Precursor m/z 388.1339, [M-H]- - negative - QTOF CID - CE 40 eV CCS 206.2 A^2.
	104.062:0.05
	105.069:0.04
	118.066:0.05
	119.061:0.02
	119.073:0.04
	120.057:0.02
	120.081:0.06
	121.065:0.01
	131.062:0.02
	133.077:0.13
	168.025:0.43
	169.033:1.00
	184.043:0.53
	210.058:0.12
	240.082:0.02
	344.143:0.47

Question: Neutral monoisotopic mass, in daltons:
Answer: 389.1409
Question: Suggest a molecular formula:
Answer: C19H23N3O4S
Question: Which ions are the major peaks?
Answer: 344.143 C18H22N3O2S-; 184.043 C8H10NO2S-; 169.033 C8H9O2S-
Question: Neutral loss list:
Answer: CO2 (carbon dioxide) to 344.143
Question: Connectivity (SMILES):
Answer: Cc1ccc(S(=O)(=O)N2CCN(Cc3ncccc3C(=O)O)CC2)cc1C
